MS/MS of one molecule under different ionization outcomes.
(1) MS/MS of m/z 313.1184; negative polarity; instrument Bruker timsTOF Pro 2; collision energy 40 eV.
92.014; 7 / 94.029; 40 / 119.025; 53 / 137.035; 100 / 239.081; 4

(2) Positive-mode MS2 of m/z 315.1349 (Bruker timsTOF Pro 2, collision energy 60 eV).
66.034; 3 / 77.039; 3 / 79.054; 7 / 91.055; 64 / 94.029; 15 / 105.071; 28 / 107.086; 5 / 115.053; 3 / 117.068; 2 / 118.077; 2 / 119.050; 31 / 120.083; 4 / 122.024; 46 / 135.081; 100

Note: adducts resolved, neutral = 314.1257 from 313.1184 as [M-H]-, 314.1276 from 315.1349 as [M+H]+.
{"formula": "C17H18N2O4", "fragments": "from the [M-H]- precursor, 239.081 C14H11N2O2-, 137.035 C6H5N2O2-, 119.025 C6H3N2O-, 94.029 C5H4NO-, 92.014 C5H2NO-", "smiles": "c1(C(CC(=O)OC)NC(=O)c2cccnc2O)ccc(C)cc1", "name": "methyl 3-[(2-hydroxypyridin-3-yl)formamido]-3-(4-methylphenyl)propanoate"}
